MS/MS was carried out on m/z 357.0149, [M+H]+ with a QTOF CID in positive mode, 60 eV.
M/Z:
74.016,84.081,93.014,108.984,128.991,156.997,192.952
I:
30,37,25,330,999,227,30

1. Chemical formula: C11H14ClFN2O4S2
2. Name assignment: 3-chloro-N-[2-(1,1-dioxo-1lambda6,2-thiazolidin-2-yl)ethyl]-2-fluorobenzene-1-sulfonamide
3. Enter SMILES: O=S(=O)(NCCN1CCCS1(=O)=O)c1cccc(Cl)c1F
